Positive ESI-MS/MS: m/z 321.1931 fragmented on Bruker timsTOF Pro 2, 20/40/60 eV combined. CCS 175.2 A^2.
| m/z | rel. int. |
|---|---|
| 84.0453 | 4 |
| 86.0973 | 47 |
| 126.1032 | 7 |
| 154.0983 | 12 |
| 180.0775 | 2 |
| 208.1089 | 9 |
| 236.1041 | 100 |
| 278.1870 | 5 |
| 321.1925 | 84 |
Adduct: [M+H]+
Formula: C16H24N4O3
Smiles: CC(C)CN1CC(C(=O)N2CCCC(c3ncon3)C2)CC1=O
